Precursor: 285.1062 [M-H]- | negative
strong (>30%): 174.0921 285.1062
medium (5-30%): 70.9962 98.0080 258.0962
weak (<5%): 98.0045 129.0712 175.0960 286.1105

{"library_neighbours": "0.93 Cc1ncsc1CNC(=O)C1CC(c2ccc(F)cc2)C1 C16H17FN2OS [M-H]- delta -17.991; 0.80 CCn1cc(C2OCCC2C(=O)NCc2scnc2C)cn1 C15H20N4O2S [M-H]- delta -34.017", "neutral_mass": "286.1140", "formula": "C16H18N2OS", "precursor_ion": "C16H17N2OS-", "neutral_losses": "CHN (hydrogen cyanide) to 258.0962", "groups": "amide; benzene ring; thiazole", "smiles": "Cc1ncsc1CNC(=O)C1CCc2ccccc2C1", "instrument": "Bruker timsTOF Pro 2", "collision_energy": "stepped 20/40/60 eV", "ccs": "172.7"}
